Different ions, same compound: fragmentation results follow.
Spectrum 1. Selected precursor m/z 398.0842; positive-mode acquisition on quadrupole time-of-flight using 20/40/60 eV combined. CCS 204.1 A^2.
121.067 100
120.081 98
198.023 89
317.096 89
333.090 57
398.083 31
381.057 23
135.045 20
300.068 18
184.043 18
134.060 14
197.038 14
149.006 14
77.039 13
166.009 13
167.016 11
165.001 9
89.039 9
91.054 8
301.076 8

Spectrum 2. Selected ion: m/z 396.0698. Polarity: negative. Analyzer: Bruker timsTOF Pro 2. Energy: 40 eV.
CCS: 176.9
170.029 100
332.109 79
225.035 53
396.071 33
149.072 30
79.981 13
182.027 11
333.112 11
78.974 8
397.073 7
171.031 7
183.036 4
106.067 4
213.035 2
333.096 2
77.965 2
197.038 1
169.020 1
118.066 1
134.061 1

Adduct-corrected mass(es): 397.0769 from 398.0842 as [M+H]+, 397.0771 from 396.0698 as [M-H]-.
{"formula": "C16H19N3O5S2", "fragments": "from the [M-H]- precursor, 225.035 C9H9N2O3S-; 182.027 C8H8NO2S-; 170.029 C7H8NO2S-; 79.981 H2NO2S-; 78.974 HNO2S-", "smiles": "Cc1cc(CNC(=O)c2ccc(S(N)(=O)=O)c(C)c2)ccc1S(N)(=O)=O"}
